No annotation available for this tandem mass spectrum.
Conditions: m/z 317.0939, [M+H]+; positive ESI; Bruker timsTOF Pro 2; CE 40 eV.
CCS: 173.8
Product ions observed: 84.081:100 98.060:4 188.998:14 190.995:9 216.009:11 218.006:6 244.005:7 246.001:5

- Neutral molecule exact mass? 316.0858
- What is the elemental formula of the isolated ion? C13H19Cl2N4O+
- For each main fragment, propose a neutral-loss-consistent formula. 216.009 C8H8Cl2N3+, 188.998 C7H7Cl2N2+, 84.081 C5H10N+
- Give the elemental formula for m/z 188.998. C7H7Cl2N2+
- Identify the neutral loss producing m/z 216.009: C5H11NO
- Candidate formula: C13H18Cl2N4O
- double_bond_equivalents: 6
- Which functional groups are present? amide, tertiary amine, pyridine, aryl chloride
- In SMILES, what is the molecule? N(CCNc1ncc(Cl)cc1Cl)C(=O)C1CCN1CC
